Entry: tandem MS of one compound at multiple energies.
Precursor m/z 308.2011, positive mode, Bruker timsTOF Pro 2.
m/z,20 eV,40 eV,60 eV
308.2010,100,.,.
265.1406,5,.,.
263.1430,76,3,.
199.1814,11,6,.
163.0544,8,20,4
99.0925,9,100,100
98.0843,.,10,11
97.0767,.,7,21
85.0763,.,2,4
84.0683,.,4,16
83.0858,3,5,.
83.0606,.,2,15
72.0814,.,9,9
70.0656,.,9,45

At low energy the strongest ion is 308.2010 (C13H30N3O3S+), but at high energy 99.0925 (C5H11N2+) outgrows it.
adduct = [M+H]+
fragments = 263.1430 C11H23N2O3S+, 199.1814 C11H23N2O+, 99.0925 C5H11N2+, 98.0843 C5H10N2+, 97.0767 C5H9N2+, 84.0683 C4H8N2+, 83.0606 C4H7N2+, 70.0656 C4H8N+
formula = C13H29N3O3S
smiles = C(C)(C)C(COC)CN1CCN(S(=O)(=O)N(C)C)CC1
